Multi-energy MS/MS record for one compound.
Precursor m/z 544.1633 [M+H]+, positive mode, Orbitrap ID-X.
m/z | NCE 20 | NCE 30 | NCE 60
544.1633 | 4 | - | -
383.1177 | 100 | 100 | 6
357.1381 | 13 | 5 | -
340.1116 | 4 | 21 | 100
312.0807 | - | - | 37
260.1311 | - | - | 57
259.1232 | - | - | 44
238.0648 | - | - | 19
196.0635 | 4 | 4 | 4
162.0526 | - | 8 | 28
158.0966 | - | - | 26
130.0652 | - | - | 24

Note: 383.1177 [C19H19N4O3S+] is the top peak at low CE, replaced by 340.1116 [C18H18N3O2S+] once the energy is high.
{"fragments": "383.1177 C19H19N4O3S+; 357.1381 C18H21N4O2S+; 340.1116 C18H18N3O2S+; 238.0648 C10H12N3O2S+; 162.0526 C7H7F3N+", "formula": "C26H24F3N5O3S", "smiles": "NS(=O)(=O)c1ccc(-n2nc(CCCNC(=O)Nc3ccc(C(F)(F)F)cc3)cc2-c2ccccc2)cc1", "name": "PTUPB"}
